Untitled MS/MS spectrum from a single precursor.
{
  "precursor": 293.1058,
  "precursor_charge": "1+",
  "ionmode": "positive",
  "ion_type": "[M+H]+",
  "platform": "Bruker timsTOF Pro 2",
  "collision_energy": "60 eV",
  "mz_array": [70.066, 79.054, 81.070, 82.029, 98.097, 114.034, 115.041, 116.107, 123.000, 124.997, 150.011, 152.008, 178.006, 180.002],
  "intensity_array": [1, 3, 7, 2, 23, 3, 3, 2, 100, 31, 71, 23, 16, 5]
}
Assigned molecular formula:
C15H17ClN2O2
Structure, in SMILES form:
CC1CCC(O)CN1C(=O)c1[nH]c2ccccc2c1Cl
